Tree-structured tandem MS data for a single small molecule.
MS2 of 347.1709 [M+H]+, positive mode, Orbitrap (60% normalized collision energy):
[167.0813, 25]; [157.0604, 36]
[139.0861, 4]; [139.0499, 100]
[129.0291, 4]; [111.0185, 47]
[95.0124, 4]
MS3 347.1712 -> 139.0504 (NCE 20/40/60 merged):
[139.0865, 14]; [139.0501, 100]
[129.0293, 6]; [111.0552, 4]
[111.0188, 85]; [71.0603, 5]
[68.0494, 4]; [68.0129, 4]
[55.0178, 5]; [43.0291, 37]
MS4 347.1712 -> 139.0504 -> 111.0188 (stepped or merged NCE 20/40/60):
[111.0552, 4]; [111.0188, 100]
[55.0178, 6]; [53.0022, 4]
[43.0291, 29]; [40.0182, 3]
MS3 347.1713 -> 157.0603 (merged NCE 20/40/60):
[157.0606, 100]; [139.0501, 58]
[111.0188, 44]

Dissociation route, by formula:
C17H23N4O4+ -(C11H16N2O2)-> C6H7N2O2+ -(C2H4)-> C4H3N2O2+
1. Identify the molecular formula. C17H22N4O4
2. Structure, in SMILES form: CCOc1nn(CC)cc1C(=O)N1CCN(C(=O)c2ccco2)CC1
